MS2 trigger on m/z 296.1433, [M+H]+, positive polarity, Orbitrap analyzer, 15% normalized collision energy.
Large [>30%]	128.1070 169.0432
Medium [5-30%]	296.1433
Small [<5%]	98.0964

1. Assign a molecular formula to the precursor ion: C14H22N3O2S+
2. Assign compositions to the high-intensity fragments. 169.0432 C7H9N2OS+, 128.1070 C7H14NO+
3. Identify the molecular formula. C14H21N3O2S
4. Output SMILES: CC(CNC(=O)N1CCC2(CCO2)CC1)c1nccs1
5. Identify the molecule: N-[2-(1,3-thiazol-2-yl)propyl]-1-oxa-7-azaspiro[3.5]nonane-7-carboxamide
